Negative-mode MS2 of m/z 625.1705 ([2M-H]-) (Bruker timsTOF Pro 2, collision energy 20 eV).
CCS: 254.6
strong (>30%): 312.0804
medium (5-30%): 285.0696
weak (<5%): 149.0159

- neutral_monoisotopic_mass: 313.0885
- Elemental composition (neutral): C16H15N3O2S
- Output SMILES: Cc1ccc(C(=O)N2CCc3c(sc(N)c3C#N)C2)cc1O
